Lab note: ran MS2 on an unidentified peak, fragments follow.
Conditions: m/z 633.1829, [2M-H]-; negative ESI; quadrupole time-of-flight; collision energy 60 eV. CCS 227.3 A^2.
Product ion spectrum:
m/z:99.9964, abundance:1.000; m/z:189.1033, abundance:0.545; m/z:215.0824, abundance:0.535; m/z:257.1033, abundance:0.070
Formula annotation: C14H15N5O2S. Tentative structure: O=C(Nc1nncs1)NC(CO)Cc1c[nH]c2ccccc12. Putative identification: 3-[1-hydroxy-3-(1H-indol-3-yl)propan-2-yl]-1-(1,3,4-thiadiazol-2-yl)urea.
